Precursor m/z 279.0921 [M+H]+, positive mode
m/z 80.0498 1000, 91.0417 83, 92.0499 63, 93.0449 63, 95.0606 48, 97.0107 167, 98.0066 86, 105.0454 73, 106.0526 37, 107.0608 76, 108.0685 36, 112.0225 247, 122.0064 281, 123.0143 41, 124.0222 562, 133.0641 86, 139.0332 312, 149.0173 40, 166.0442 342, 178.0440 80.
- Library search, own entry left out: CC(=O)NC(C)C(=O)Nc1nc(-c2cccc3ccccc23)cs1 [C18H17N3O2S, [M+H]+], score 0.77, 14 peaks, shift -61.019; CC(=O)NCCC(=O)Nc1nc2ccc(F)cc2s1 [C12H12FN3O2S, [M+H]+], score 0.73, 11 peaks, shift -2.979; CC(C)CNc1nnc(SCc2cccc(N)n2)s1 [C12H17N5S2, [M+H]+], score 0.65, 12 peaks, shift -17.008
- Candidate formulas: C7H17F2N2O5P (+1.8 ppm), C10H19N2O3PS (-2.1 ppm), C12H14N4O2S (+3.9 ppm), C8H14N4O7 (-5.1 ppm), C9H18ClF3N2S (+6.1 ppm); 37 CHNOPSFCl formulas within 10 ppm
- Neutral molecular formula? C12H14N4O2S
- Write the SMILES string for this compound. CCC(=O)NCC(=O)Nc1nc(-c2ccc[nH]2)cs1
- Which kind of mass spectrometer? Bruker timsTOF Pro 2
- Which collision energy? 60 eV
- CCS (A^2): 163.4
